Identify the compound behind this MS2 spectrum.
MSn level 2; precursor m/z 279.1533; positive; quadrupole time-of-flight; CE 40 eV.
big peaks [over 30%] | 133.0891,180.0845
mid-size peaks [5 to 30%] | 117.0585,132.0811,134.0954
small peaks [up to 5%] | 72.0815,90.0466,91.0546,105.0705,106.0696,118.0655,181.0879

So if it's [M+H]+, the molecule itself is 279.1533 - 1.0073 = 278.1460 Da.
Taking C15H22N2OS from the 18 candidates at 10 ppm (+2.7 ppm error, RDBE 6).
Top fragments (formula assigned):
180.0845 C10H14NS+, loss of C5H9NO
133.0891 C9H11N+, loss of C6H12NOS
132.0811 C9H10N+, loss of C6H13NOS
117.0585 C8H7N+, loss of C7H16NOS
Possible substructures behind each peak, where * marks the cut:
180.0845 *C(C)Nc1cccc(CSC)c1
133.0891 *Cc1cccc(NC(*)C)c1
132.0811 *Cc1cccc(NC(*)C)c1
117.0585 *c1cccc(NC(*)C)c1
Identified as 2-({3-[(methylsulfanyl)methyl]phenyl}amino)-1-(pyrrolidin-1-yl)propan-1-one (C15H22N2OS); SMILES: CSCc1cccc(NC(C)C(=O)N2CCCC2)c1
